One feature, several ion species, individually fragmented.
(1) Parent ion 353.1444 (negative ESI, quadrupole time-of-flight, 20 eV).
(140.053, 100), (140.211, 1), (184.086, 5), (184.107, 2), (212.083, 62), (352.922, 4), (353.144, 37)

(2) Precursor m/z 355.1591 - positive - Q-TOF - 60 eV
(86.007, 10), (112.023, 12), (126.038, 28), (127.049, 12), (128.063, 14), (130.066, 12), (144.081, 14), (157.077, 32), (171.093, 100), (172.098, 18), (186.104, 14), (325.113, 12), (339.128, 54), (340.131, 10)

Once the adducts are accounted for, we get 354.1517 from 353.1444 as [M-H]-; 354.1518 from 355.1591 as [M+H]+.
Top-ranked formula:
C19H22N4OS
Major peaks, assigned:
from the [M+H]+ precursor, 339.128 C18H19N4OS+, 186.104 C11H12N3+, 171.093 C11H11N2+, 157.077 C10H9N2+, 126.038 C6H8NS+
Predicted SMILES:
Cn1nccc1-c1ccc(CNC(=O)c2cnc(C(C)(C)C)s2)cc1
